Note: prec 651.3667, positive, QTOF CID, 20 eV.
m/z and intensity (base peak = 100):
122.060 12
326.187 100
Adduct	[2M+H]+
Formula	C19H23N3O2
Smiles	CCc1[nH]ccc1C(=O)NCC1CC(=O)N(C)C1c1ccccc1
Name	2-ethyl-N-{[(2R,3S)-1-methyl-5-oxo-2-phenylpyrrolidin-3-yl]methyl}-1H-pyrrole-3-carboxamide
